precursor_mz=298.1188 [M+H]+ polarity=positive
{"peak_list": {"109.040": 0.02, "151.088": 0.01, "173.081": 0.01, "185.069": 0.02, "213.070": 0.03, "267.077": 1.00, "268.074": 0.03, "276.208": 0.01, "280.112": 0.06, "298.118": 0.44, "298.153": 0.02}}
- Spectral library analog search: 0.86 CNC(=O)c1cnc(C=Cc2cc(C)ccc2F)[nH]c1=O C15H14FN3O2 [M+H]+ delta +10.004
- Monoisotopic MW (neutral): 297.1113
- Which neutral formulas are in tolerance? C16H15N3O3 (+0.6 ppm), C13H16FN3O4 (-3.2 ppm), C13H22ClF2NS (-4.8 ppm); 32 CHNOPSFCl formulas within 10 ppm
- Which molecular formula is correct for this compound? C16H15N3O3
- What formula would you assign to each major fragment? 267.077 C15H11N2O3+
- SMILES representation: CNC(=O)c1cnc(C=Cc2ccc3c(c2)CCO3)[nH]c1=O
- Instrument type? Bruker timsTOF Pro 2
- CE: 20 eV
- CCS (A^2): 173.2
